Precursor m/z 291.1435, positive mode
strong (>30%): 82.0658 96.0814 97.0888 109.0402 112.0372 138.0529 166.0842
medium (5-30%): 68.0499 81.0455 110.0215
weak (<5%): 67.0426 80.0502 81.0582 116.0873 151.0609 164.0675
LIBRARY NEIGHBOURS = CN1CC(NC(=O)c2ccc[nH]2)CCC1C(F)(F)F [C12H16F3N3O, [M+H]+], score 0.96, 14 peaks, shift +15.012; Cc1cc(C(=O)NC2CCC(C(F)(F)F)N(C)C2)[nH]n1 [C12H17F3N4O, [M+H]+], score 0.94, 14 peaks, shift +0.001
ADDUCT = [M+H]+
FORMULA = C12H17F3N4O
FRAGMENTS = 166.0842 C7H11F3N+; 138.0529 C5H7F3N+; 96.0814 C6H10N+
SMILES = CN1CC(NC(=O)c2cn(C)cn2)CCC1C(F)(F)F
INSTRUMENT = Bruker timsTOF Pro 2
COLLISION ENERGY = 60 eV
CCS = 159.4
